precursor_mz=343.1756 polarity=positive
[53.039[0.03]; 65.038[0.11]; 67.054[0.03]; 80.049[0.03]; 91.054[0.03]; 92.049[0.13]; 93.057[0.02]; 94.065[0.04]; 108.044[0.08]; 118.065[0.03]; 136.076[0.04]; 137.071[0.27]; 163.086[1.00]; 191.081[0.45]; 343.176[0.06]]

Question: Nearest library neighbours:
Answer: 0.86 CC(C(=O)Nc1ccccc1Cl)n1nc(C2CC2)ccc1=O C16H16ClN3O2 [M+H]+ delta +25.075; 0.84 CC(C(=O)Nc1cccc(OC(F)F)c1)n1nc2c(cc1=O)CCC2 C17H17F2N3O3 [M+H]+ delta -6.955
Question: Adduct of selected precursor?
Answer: [M+H]+
Question: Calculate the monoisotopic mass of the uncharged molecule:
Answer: 342.1692
Question: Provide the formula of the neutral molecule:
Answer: C18H22N4O3
Question: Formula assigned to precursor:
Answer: C18H23N4O3+
Question: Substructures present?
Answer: amide; pyridine
Question: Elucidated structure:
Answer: CCOc1ccc(CNC(=O)C(C)n2nc3c(cc2=O)CCC3)cn1
Question: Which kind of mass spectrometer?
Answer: Orbitrap ID-X, MSn scans merged into one pseudo-MS2
Question: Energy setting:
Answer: stepped or merged NCE 15/20/40/60
